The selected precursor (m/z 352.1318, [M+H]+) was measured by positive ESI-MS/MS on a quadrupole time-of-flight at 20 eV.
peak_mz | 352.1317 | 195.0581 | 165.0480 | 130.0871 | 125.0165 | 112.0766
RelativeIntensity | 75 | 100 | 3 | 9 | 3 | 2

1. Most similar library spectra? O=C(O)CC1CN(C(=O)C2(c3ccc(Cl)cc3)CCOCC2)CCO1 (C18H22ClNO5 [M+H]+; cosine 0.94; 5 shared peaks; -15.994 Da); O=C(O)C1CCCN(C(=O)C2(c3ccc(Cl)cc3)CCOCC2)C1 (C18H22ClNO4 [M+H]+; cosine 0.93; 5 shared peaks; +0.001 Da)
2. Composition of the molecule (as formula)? C18H22ClNO4
3. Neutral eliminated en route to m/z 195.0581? C7H11NO3
4. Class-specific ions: 125.0165 = chlorobenzyl
5. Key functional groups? carboxylic acid; amide; benzene ring; pyrrolidine; aryl chloride
6. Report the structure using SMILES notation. CC1(C(=O)O)CCN(C(=O)C2(c3ccc(Cl)cc3)CCOCC2)C1
